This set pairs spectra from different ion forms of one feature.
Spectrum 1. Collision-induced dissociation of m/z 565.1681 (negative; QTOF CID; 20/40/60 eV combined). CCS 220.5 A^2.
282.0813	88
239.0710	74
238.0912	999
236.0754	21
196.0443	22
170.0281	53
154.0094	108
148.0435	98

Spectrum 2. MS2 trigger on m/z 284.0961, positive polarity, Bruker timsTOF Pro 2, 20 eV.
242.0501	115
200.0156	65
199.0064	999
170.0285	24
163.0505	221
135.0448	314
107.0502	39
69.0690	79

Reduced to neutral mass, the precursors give 283.0877 from 565.1681 as [2M-H]-; 283.0888 from 284.0961 as [M+H]+.
Candidate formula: C13H17NO4S
Which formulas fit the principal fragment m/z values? from the [2M-H]- precursor, 282.0813 C13H16NO4S-; 238.0912 C12H16NO2S-; 170.0281 C7H8NO2S-; 154.0094 C7H6O2S-; 148.0435 C5H10NO2S-
Annotation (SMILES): C=CCC(C)NS(=O)(=O)c1cccc(CC(=O)O)c1
